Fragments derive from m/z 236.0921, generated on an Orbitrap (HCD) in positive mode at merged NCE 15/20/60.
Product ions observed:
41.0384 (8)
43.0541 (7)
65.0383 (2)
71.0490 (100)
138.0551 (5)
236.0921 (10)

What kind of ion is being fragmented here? [M+H]+. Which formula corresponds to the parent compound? C12H13NO4. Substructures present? carboxylic acid, amide, benzene ring. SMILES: O=C(O)c1cccc(NC(=O)C2CCCO2)c1.
